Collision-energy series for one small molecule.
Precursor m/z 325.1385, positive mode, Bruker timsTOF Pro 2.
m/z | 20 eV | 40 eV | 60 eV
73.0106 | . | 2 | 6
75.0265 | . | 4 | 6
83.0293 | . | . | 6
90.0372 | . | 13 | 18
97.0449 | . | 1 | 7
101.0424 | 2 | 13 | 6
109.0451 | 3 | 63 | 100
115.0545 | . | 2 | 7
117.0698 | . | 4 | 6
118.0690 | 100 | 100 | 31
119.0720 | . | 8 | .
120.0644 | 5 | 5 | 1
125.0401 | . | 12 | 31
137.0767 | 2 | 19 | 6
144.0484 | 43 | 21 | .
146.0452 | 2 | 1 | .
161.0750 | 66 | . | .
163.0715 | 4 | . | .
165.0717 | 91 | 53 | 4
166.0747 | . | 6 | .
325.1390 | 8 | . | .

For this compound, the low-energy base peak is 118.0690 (C5H12NS+) and the high-energy base peak is 109.0451 (C7H6F+).
Note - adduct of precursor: [M+H]+
Which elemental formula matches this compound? C16H21FN2O2S
Can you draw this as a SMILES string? O=C(NC1CCCOc2ccc(F)cc21)N1CCCSCC1
